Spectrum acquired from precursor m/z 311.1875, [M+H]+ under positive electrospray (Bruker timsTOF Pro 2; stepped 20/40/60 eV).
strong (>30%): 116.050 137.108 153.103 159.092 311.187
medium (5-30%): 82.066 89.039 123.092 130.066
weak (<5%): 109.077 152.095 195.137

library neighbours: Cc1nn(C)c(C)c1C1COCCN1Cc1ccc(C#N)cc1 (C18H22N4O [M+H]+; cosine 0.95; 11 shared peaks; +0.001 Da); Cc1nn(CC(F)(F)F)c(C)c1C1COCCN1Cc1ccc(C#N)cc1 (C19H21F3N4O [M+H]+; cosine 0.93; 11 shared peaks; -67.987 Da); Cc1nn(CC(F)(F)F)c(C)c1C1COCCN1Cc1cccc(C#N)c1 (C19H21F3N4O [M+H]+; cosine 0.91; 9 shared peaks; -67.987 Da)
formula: C18H22N4O
fragments: 159.092 C10H11N2+, 153.103 C8H13N2O+, 137.108 C8H13N2+, 130.066 C9H8N+, 123.092 C7H11N2+, 116.050 C8H6N+, 89.039 C7H5+, 82.066 C5H8N+
groups: tertiary amine, nitrile, benzene ring, morpholine, pyrazole
smiles: C1OCCN(Cc2cccc(C#N)c2)C1c1c(C)nn(C)c1C
